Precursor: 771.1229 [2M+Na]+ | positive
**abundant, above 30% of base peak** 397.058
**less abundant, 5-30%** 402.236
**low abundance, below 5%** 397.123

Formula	C16H14N4O5S
Instrument	Bruker timsTOF Pro 2
Collision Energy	20 eV
Ccs	251.8
